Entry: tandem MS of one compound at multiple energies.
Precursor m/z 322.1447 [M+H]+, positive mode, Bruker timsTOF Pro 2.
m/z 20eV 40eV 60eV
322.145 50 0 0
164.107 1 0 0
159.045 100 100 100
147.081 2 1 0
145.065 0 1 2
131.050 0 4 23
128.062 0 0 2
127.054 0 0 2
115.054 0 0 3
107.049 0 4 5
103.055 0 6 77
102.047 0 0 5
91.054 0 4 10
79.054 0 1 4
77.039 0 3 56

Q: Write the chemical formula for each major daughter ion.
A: 159.045 C10H7O2+, 131.050 C9H7O+, 103.055 C8H7+, 91.054 C7H7+, 77.039 C6H5+
Q: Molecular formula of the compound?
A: C20H19NO3
Q: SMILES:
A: C(Oc1ccccc1)C1CN(C(=O)c2c(C)oc3ccccc23)C1
